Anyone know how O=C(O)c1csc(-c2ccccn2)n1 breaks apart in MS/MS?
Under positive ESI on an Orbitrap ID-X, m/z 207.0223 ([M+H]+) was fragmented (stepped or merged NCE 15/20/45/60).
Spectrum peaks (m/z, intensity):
- 207.0222 = 1.000 <C9H7N2O2S+>
- 161.0165 = 0.255 <C8H5N2S+>
- 56.9792 = 0.248
- 96.0442 = 0.242
- 122.0057 = 0.106
- 78.0337 = 0.053 <C5H4N+>
- 134.0057 = 0.049
- 189.0118 = 0.035 <C9H5N2OS+>
- 105.0445 = 0.032
